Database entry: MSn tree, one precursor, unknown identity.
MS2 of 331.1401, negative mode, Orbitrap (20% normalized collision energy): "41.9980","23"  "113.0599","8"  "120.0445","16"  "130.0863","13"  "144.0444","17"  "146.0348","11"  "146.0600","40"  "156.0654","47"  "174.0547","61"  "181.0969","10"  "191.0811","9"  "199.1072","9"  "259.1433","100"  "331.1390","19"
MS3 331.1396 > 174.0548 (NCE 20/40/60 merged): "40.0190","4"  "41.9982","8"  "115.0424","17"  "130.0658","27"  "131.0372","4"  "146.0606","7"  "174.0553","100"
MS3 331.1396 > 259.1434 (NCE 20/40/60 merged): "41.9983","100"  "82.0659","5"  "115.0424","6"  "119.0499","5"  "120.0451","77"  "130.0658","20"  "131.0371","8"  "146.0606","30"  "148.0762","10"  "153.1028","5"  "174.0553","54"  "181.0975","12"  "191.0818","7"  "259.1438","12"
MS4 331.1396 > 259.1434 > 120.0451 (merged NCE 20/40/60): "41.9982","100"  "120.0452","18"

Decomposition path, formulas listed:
C16H19N4O4- -(C8H13O3)-> C8H6N4O-
Adduct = [M-H]-
Formula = C16H20N4O4
Smiles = CCC(C)C(NC(=O)C(C)n1nnc2ccccc2c1=O)C(=O)O
Name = EiM07-17605
